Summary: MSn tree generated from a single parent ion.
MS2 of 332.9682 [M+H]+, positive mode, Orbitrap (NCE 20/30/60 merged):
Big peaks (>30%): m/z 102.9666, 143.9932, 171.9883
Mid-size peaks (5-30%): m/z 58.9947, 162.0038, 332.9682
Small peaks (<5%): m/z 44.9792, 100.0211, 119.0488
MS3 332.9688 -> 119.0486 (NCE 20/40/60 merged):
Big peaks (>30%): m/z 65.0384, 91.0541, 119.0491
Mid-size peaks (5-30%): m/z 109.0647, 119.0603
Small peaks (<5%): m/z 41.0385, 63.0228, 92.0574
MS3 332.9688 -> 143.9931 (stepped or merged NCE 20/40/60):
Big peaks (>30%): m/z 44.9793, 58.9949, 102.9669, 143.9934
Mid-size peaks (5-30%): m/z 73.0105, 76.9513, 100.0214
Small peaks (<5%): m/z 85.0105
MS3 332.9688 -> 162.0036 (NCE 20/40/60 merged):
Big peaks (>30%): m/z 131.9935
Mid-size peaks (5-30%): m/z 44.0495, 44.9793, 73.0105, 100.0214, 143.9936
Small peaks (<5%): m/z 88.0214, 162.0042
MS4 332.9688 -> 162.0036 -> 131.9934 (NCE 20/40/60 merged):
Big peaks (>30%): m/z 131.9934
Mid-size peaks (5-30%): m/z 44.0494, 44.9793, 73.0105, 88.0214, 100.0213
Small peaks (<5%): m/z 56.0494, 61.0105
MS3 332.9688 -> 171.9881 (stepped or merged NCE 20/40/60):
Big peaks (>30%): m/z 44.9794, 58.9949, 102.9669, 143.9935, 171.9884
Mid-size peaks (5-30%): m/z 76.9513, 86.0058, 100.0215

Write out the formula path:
C12H11Cl2N2OS2+ -(C7H5Cl2NO)-> C5H6NS2+
C12H11Cl2N2OS2+ -(C6H5Cl2N)-> C6H6NOS2+
Question: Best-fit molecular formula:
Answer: C12H10Cl2N2OS2
Question: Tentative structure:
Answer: Cc1csc(SCC(=O)Nc2c(Cl)cccc2Cl)n1
